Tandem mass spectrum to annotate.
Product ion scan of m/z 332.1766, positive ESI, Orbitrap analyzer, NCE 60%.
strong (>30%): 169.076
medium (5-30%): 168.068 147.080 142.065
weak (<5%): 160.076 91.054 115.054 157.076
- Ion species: [M+H]+
- Chemical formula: C21H21N3O
- Tentative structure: CCCc1ccc(C(=O)NCc2cccnc2-c2ccncc2)cc1
